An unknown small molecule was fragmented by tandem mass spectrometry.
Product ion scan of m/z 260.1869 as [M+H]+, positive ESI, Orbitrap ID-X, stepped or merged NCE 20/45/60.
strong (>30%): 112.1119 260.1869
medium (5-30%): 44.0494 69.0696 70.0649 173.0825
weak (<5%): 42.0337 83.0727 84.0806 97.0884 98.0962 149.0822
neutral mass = 259.1797
precursor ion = C14H22N5+
fragments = 173.0825 C9H9N4+, 112.1119 C7H14N+, 70.0649 C4H8N+, 69.0696 C5H9+, 44.0494 C2H6N+
formula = C14H21N5
rdbe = 7
groups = tertiary amine, aniline nitrogen, piperidine, pyrimidine
smiles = CC1CCN(C)CC1N(C)c1ncnc2[nH]ccc12
